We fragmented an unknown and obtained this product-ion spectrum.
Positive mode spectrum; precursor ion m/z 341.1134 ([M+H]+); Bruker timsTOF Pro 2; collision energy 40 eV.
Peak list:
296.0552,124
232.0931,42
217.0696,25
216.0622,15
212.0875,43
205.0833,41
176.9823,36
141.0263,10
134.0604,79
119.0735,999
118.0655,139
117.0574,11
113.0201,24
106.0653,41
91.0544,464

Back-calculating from [M+H]+, 341.1134 - 1.0073 yields a neutral mass of 340.1061 Da.
89 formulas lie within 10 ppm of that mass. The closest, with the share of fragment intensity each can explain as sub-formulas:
C16H18F2N2O2S +1.2 ppm, 100%
C11H16N8O3S -1.4 ppm, 100%
C11H19ClF2N6S +3.7 ppm, 100%
C13H16F4N2O4 +4.4 ppm, 99%
Fragment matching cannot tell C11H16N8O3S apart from C16H18F2N2O2S; the correct formula is C16H18F2N2O2S (+1.2 ppm, RDBE 8).
Main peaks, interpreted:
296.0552 C14H12F2NO2S+, loss of dimethylamine or ethylamine (C2H7N)
176.9823 C6H3F2O2S+, loss of C10H16N2
119.0735 C8H9N+, loss of C8H10F2NO2S
118.0655 C8H8N+, loss of C8H11F2NO2S
106.0653 C7H8N+, loss of C9H11F2NO2S
91.0544 C7H7+, loss of C9H12F2N2O2S; benzyl/tropylium
Product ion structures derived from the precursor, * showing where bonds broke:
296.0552 *Cc1ccc(C)c(NS(=O)(=O)c2cccc(F)c2F)c1
176.9823 *S(=O)(=O)c1cccc(F)c1F
119.0735 *Cc1ccc(C)c(N*)c1
118.0655 *Cc1ccc(C)c(N*)c1
Record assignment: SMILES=Cc1ccc(CN(C)C)cc1NS(=O)(=O)c1cccc(F)c1F; formula=C16H18F2N2O2S
